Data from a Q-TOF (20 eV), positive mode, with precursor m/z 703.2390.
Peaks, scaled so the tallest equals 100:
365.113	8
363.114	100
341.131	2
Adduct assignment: [2M+Na]+. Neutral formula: C19H20N2O2S.
